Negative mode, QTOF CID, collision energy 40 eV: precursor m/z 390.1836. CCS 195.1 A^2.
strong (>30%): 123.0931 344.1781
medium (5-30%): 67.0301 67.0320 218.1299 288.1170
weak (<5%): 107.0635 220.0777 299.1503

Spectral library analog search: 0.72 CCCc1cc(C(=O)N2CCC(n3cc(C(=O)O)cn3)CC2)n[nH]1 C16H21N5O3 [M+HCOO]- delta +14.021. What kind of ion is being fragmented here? [M+HCOO]-. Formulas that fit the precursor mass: C19H24FN3O2 (+0.4 ppm), C13H26F3N3O4 (-6.2 ppm), C11H25F2N5O5 (+8.8 ppm); 35 CHNOPSFCl formulas within 10 ppm. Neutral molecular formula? C19H24FN3O2. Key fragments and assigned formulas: 344.1781 C19H23FN3O2-, 288.1170 C15H15FN3O2-, 220.0777 C12H11FNO2-, 218.1299 C12H16N3O-, 123.0931 C7H11N2-, 67.0301 C3H3N2-. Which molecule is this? 1-tert-butyl-N-[4-(3-fluorophenyl)oxan-4-yl]-1H-pyrazole-4-carboxamide. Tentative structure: CC(C)(C)n1cc(C(=O)NC2(c3cccc(F)c3)CCOCC2)cn1.
